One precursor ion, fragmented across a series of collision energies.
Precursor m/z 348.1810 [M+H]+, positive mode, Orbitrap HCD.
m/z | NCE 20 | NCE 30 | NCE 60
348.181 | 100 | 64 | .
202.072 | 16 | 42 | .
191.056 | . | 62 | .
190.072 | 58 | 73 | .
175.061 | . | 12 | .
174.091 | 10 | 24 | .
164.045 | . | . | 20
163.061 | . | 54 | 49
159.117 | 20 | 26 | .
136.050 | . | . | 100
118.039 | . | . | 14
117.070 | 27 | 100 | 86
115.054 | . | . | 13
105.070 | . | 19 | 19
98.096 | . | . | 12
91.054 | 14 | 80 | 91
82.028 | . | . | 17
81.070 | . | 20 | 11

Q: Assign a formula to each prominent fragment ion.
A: 202.072 C9H8N5O+, 190.072 C8H8N5O+, 175.061 C8H7N4O+, 174.091 C11H12NO+, 159.117 C12H15+, 117.070 C9H9+, 115.054 C9H7+, 105.070 C8H9+
Q: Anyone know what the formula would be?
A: C20H21N5O
Q: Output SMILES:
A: CC1CCC(c2ccccc2)N(C(=O)c2cccc(-n3cncn3)n2)C1
